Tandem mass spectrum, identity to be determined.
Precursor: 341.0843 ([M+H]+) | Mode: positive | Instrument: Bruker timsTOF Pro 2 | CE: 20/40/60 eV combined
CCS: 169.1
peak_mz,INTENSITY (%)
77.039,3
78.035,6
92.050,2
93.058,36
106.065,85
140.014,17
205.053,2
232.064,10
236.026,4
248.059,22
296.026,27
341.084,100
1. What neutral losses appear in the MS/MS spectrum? C2H7N (dimethylamine or ethylamine) to 296.026
2. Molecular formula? C14H17ClN4O2S
3. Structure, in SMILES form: S(=O)(=O)(NCCc1cccnc1)c1cnc(NCC)c(Cl)c1
